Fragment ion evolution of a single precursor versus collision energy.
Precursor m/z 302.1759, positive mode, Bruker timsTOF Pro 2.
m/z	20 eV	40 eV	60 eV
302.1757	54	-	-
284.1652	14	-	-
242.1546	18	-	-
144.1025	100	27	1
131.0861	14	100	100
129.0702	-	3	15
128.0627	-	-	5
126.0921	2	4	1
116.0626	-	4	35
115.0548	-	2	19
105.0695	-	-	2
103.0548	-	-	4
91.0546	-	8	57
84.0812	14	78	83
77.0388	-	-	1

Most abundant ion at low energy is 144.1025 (C7H14NO2+); at high energy it is 131.0861 (C10H11+).
1. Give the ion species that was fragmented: [M+H]+
2. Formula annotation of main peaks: 284.1652 C18H22NO2+; 242.1546 C16H20NO+; 144.1025 C7H14NO2+; 131.0861 C10H11+; 129.0702 C10H9+; 116.0626 C9H8+; 115.0548 C9H7+; 91.0546 C7H7+
3. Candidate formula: C18H23NO3
4. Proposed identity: 2-{1-[2-(2,3-dihydro-1H-inden-5-yl)acetyl]piperidin-2-yl}acetic acid
5. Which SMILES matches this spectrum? O=C(O)CC1CCCCN1C(=O)Cc1ccc2c(c1)CCC2
